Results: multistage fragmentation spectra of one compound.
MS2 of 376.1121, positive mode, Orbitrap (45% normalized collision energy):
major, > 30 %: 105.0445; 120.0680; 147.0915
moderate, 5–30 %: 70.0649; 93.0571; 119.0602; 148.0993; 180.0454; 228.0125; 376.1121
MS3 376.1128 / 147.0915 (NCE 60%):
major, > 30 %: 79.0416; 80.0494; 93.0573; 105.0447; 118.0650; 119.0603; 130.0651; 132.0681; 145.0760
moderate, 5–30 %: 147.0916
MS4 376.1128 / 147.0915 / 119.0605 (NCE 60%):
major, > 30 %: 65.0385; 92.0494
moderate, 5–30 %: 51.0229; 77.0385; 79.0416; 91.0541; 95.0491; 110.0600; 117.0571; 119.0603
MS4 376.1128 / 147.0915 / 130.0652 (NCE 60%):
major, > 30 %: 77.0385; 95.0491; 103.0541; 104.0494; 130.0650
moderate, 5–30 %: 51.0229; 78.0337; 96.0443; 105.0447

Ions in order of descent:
C18H19FN3O3S+, minus C9H8FNO3S gives C9H11N2+, minus C2H4 gives C7H7N2+
C18H19FN3O3S+, minus C9H8FNO3S gives C9H11N2+, minus H3N gives C9H8N+
adduct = [M+H]+
formula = C18H18FN3O3S
smiles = O=C1CCc2cc(S(=O)(=O)N3CCCC3c3cccnc3)c(F)cc2N1
